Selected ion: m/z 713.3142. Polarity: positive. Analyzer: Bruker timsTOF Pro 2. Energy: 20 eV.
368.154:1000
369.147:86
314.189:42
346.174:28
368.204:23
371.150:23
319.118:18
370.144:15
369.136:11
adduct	[2M+Na]+
neutral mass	345.1623
formula	C17H23N5OS
